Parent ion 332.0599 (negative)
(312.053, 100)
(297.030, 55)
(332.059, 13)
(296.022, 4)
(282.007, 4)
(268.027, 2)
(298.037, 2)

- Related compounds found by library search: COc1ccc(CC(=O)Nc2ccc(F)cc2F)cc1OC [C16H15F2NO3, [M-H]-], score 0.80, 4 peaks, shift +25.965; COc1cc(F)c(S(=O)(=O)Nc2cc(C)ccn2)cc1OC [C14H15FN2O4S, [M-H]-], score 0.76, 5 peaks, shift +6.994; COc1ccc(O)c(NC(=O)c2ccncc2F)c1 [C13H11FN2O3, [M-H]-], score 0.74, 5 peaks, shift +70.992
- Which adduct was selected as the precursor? [M-H]-
- Give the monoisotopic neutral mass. 333.0680
- Formula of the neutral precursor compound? C16H13ClFN3O2
- What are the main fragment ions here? 312.053 C16H11ClN3O2-, 297.030 C15H8ClN3O2-, 296.022 C15H7ClN3O2-, 282.007 C14H5ClN3O2-
- Proposed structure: COc1cc2ncnc(Nc3ccc(Cl)cc3F)c2cc1OC
- MS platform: Orbitrap ID-X
- Collision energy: NCE 20
